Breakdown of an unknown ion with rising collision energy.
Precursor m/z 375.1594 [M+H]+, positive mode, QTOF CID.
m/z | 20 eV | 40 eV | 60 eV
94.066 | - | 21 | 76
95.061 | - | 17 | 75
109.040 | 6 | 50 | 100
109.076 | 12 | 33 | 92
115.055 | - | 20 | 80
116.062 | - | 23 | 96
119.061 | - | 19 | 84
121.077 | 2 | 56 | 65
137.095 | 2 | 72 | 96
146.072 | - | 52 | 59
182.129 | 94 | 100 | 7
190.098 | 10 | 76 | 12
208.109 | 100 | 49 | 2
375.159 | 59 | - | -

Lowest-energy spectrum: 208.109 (C10H14N3O2+) on top. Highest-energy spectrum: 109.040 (C5H5N2O+) on top.
FRAGMENTS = 208.109 C10H14N3O2+; 190.098 C10H12N3O+; 182.129 C9H16N3O+; 146.072 C8H8N3+; 121.077 C7H9N2+; 119.061 C7H7N2+; 116.062 C9H8+; 115.055 C9H7+
FORMULA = C19H23ClN4O2
SMILES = Cn1cc(C2(C)CN(C(=O)NC3CC3c3ccc(Cl)cc3)CCO2)cn1
